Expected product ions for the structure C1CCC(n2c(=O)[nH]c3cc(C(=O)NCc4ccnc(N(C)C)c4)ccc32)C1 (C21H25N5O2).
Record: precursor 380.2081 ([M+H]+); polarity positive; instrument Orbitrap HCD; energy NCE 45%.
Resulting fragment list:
106.065 30 C7H8N+
135.055 39 C7H7N2O+
135.092 256 C8H11N2+
150.103 25 C8H12N3+
151.110 112 C8H13N3+
152.118 171 C8H14N3+
161.035 999 C8H5N2O2+
178.098 31 C9H12N3O+
229.097 280 C13H13N2O2+
312.146 619 C16H18N5O2+
380.208 187 C21H26N5O2+
